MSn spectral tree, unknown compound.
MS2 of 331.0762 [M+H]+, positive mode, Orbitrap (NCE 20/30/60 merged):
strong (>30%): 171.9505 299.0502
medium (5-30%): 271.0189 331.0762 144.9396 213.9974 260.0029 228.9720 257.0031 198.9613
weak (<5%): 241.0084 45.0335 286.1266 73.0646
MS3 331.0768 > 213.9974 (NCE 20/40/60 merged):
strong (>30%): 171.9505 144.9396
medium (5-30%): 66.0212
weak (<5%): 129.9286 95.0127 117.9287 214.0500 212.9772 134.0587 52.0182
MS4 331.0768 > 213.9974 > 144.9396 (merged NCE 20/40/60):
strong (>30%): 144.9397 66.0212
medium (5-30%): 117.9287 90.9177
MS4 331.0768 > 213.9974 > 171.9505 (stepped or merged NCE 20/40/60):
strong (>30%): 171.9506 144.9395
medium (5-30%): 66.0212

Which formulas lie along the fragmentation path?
C12H20BrN4O2+ -(C5H11NO2)-> C7H9BrN3+ -(C3H6)-> C4H3BrN3+
Formula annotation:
C12H19BrN4O2
Please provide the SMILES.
COCCCNC(=O)c1nc(NC(C)C)ncc1Br
